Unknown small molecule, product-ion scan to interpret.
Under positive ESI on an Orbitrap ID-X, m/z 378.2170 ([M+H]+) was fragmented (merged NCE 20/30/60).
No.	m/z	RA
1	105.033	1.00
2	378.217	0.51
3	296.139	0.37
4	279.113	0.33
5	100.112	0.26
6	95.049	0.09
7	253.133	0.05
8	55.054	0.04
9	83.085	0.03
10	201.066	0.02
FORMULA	C23H27N3O2
SMILES	O=C(Nc1ccc2c(c1)CN(C(=O)c1ccccc1)CC2)NC1CCCCC1
